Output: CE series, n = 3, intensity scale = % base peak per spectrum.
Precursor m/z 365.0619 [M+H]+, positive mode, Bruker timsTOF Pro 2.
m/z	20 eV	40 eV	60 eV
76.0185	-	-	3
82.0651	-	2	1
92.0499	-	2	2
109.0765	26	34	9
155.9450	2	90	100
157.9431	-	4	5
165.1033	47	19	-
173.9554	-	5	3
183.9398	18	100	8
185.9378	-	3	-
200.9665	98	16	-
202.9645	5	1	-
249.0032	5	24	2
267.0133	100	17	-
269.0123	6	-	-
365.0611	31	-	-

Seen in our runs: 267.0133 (C11H12BrN2O+) tops the low-energy scan, 155.9450 (C5H3BrN+) tops the high-energy scan.
What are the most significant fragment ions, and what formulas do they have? 267.0133 C11H12BrN2O+; 249.0032 C11H10BrN2+; 200.9665 C6H6BrN2O+; 183.9398 C6H3BrNO+; 165.1033 C9H13N2O+; 155.9450 C5H3BrN+; 109.0765 C6H9N2+
Which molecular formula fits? C15H17BrN4O2
Give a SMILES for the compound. C(C)c1nc(C2(NC(=O)c3ccc(Br)cn3)CCCC2)no1
